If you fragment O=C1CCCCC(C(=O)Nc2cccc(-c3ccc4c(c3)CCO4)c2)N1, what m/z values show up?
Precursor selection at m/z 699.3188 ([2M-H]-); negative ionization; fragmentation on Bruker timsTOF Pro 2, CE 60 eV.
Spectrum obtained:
138.0562 | 20% = C7H8NO2-
210.0924 | 13% = C14H12NO-
349.1558 | 100% = C21H21N2O3-
